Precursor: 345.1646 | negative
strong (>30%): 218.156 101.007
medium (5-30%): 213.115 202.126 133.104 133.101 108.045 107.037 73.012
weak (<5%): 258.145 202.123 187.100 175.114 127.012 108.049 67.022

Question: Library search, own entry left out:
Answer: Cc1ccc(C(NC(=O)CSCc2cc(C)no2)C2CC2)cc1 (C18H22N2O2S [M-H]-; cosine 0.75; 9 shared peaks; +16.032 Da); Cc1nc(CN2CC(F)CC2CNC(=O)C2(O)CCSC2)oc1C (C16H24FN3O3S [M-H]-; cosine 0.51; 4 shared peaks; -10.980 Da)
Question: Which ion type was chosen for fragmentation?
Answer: [M-H]-
Question: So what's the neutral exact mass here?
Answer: 346.1715
Question: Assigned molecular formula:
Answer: C19H26N2O2S
Question: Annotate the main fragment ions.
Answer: 218.156 C14H20NO-; 133.101 C10H13-; 101.007 C4H5OS-
Question: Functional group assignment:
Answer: amide, thioether, benzene ring
Question: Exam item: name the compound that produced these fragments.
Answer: 2-{[(3-methyl-1,2-oxazol-5-yl)methyl]sulfanyl}-N-{1-[4-(2-methylpropyl)phenyl]ethyl}acetamide
Question: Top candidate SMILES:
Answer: Cc1cc(CSCC(=O)NC(C)c2ccc(CC(C)C)cc2)on1
Question: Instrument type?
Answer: Bruker timsTOF Pro 2
Question: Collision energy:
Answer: 40 eV
Question: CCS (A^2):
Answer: 191.9
